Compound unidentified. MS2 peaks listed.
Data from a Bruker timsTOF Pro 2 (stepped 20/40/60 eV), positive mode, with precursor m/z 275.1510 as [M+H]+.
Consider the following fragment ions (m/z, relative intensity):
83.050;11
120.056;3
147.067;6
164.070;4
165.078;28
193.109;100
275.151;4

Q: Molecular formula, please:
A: C14H18N4O2
Q: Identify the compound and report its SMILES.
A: CCn1c(C)cc2[nH]nc(NC(=O)C3CC3C)c2c1=O
